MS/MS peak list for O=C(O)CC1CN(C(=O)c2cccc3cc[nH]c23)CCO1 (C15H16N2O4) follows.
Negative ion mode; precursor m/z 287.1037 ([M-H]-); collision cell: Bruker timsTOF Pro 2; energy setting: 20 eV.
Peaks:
{287.105, 12} <C15H15N2O4->
{243.114, 15} <C14H15N2O2->
{225.103, 3} <C14H13N2O->
{203.083, 3} <C11H11N2O2->
{160.041, 100}
{116.051, 9} <C8H6N->
